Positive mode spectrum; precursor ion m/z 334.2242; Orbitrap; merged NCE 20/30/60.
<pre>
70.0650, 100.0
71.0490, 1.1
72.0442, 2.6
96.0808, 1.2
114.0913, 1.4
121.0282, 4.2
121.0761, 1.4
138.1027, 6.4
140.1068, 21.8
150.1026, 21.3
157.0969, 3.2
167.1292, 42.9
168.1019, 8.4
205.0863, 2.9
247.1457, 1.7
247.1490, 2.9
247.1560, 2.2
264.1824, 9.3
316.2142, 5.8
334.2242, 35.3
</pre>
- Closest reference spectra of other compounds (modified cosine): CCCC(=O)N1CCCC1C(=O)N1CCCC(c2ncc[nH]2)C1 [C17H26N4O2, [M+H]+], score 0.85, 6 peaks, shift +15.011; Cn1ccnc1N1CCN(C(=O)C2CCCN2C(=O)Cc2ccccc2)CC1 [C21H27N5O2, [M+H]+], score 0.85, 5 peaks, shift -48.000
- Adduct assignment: [M+H]+
- Exact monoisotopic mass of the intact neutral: 333.2165
- Top-ranked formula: C17H27N5O2
- Assigned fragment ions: 167.1292 C8H15N4+; 140.1068 C8H14NO+; 70.0650 C4H8N+
- Which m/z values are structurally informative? 70.0650 = pyrrolinium (proline/pyrrolidine immonium)
- Annotated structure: CCCC(=O)N1CCCC1C(=O)NCc1nnc2n1CCCCC2
